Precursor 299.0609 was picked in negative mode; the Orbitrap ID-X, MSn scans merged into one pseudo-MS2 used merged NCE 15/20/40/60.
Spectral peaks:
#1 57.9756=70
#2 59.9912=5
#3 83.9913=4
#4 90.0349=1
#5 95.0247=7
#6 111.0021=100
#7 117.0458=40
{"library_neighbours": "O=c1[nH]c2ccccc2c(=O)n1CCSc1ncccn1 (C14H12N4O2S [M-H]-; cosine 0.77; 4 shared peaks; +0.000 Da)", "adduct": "[M-H]-", "formula": "C14H12N4O2S", "smiles": "N#Cc1cccc(NC(=O)OCCSc2ncccn2)c1"}
